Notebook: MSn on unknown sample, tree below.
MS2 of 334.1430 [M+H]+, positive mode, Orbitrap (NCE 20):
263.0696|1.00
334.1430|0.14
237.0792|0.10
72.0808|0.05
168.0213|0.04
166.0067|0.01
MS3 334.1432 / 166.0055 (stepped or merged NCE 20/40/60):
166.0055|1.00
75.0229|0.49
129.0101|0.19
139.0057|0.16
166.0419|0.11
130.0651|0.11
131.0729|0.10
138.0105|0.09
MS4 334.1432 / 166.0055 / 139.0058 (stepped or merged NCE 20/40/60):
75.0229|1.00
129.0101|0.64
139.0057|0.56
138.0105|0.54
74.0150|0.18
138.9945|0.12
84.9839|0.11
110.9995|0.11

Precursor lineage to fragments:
C16H21ClN5O+, minus C8H16N4 gives C8H5ClNO+
- Based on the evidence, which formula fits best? C16H20ClN5O
- Candidate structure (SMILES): CCn1ncnc1CNc1ccc(Cl)cc1C(=O)N1CCCC1
